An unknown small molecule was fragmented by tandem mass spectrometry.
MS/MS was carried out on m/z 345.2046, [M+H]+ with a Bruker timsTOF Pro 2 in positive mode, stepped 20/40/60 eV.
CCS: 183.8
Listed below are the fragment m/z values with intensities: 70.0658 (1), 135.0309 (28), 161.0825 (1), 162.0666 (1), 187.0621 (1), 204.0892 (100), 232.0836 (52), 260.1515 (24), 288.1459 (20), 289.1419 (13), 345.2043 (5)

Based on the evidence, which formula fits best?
C17H24N6O2
Predicted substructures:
amide; aniline nitrogen; pyrrolidine; pyrazole; pyrimidine
Translate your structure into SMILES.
CC(C)(C)n1ncc2c(=O)[nH]c(N3CCCC3C(=O)NC3CC3)nc21
